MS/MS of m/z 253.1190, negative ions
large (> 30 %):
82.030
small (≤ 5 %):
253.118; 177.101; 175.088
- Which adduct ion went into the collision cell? [M-H]-
- Formula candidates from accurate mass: C12H18N2O4 (-1.5 ppm), C13H19FN2S (+3.9 ppm), C15H17F3 (-7.7 ppm), C10H23O5P (-8.0 ppm), C11H23ClO4 (-8.7 ppm); 16 CHNOPSFCl formulas within 10 ppm
- Formula: C12H18N2O4
- Ion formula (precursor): C12H17N2O4-
- Major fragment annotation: 177.101 C10H13N2O-, 82.030 C4H4NO-
- Structural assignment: OC(=O)C1(COC)CCCN1Cc1cc(C)on1
- Instrument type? Bruker timsTOF Pro 2
- Which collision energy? 20 eV
- Collision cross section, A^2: 160.0
